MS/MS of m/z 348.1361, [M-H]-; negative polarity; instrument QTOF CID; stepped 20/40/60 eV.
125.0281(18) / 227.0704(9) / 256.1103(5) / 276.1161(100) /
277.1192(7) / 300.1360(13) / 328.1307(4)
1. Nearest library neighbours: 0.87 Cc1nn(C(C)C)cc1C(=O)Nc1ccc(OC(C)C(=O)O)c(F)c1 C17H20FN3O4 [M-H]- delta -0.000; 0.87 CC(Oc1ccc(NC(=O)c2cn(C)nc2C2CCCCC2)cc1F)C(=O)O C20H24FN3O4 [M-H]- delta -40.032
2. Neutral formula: C17H20FN3O4
3. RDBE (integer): 9
4. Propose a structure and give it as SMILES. C(=O)(Nc1ccc(OC(C)C(=O)O)c(F)c1)c1c(C)nn(CC)c1C
